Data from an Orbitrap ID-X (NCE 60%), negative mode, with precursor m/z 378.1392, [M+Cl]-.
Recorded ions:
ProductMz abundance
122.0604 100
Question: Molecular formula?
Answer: C19H22FN3O2
Question: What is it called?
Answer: 2-[4-(4-fluorophenyl)-1-piperazinyl]-N-(2-hydroxy-5-methylphenyl)acetamide
Question: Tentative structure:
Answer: Cc1ccc(O)c(NC(=O)CN2CCN(c3ccc(F)cc3)CC2)c1
